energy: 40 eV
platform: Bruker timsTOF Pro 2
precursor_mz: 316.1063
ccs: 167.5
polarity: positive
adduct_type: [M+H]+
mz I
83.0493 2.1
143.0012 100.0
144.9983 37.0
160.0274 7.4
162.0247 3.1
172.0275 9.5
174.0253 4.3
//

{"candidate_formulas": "C10H21NO8S (+0.7 ppm), C13H18ClN3O4 (+1.4 ppm), C11H14FN5O5 (+3.6 ppm); 50 CHNOPSFCl formulas within 10 ppm", "formula": "C13H18ClN3O4", "fragments": "172.0275 C6H7ClN3O+; 160.0274 C5H7ClN3O+; 143.0012 C5H4ClN2O+", "smiles": "Cn1cc(Cl)c(C(=O)N(CCC(=O)O)C2CCOCC2)n1", "name": "3-[1-(4-chloro-1-methyl-1H-pyrazol-3-yl)-N-(oxan-4-yl)formamido]propanoic acid"}
